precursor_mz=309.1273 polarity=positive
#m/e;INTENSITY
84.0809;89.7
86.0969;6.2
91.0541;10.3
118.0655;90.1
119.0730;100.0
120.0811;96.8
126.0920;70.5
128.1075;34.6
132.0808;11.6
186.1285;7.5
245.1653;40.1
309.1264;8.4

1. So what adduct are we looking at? [M+H]+
2. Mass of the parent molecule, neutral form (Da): 308.1195
3. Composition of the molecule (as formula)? C15H20N2O3S
4. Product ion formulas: 126.0920 C7H12NO+; 120.0811 C8H10N+; 119.0730 C8H9N+; 118.0655 C8H8N+; 84.0809 C5H10N+
5. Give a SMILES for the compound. CC(=O)N1CCCC(S(=O)(=O)N2CCc3ccccc32)C1
6. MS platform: Bruker timsTOF Pro 2
7. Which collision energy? stepped 20/40/60 eV
8. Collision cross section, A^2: 165.3
